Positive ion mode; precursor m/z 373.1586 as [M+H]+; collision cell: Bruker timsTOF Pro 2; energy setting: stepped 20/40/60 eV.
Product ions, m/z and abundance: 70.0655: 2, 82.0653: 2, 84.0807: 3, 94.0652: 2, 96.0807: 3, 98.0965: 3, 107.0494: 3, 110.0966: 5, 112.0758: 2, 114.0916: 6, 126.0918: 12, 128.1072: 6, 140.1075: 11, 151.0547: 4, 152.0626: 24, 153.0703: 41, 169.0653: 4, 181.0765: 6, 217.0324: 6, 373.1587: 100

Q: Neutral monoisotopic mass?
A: 372.1508
Q: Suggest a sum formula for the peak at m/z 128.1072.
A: C7H14NO+
Q: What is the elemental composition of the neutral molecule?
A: C20H24N2O3S
Q: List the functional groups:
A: tertiary amine; sulfonamide; benzene ring; morpholine
Q: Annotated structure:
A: O=S(=O)(NCC1CN(C2CC2)CCO1)c1ccc(-c2ccccc2)cc1
